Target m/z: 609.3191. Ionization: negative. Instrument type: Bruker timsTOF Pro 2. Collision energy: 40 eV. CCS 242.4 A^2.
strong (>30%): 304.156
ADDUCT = [2M-H]-
NEUTRAL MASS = 305.1627
FORMULA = C17H23NO4
PRECURSOR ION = C34H45N2O8-
